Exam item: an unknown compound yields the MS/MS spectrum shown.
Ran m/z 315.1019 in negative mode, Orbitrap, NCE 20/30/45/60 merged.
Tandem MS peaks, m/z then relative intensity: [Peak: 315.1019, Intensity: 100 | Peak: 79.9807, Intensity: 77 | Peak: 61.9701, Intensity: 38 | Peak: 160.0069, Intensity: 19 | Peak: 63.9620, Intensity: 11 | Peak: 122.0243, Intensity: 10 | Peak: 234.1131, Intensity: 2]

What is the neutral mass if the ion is [M-H]-? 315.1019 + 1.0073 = 316.1092 Da.
Filtering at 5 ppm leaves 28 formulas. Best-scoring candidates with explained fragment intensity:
C11H22F2N2O2S2 +0.3 ppm, 94%
C13H20N2O5S -0.4 ppm, 100%
C8H21ClN6O3S +2.3 ppm, 94%
C10H21FN2O6S -4.0 ppm, 94%
Best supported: C13H20N2O5S, mass error -0.4 ppm, RDBE 5.
My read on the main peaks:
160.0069 C5H6NO3S-, loss of C8H13NO2
122.0243 C6H4NO2-, loss of C7H15NO3S
79.9807 H2NO2S-, loss of C13H17NO3
63.9620 O2S-, loss of C13H19N2O3
61.9701 NOS-, loss of C13H19NO4
Fragments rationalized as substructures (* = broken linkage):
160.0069 *c1cc(S(N)(=O)=O)c(C)o1
122.0243 *NC(=O)c1cc(*)c(C)o1
79.9807 *S(N)(=O)=O
With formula C13H20N2O5S, the structure that explains the spectrum is CCC1(NC(=O)c2cc(S(N)(=O)=O)c(C)o2)CCOCC1.
